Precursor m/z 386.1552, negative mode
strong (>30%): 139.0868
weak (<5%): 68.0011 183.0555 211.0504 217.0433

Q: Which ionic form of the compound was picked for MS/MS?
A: [M-H]-
Q: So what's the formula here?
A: C20H25N3O3S
Q: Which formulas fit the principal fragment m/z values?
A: 217.0433 C11H9N2OS-
Q: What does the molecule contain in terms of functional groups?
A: amide, lactam, benzene ring, thiazole
Q: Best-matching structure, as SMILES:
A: C1Oc2ccc(-c3nc(NC(=O)C(CC)CC)sc3C)cc2N(CC)C1=O
Q: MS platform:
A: Orbitrap ID-X
Q: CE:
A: NCE 60%
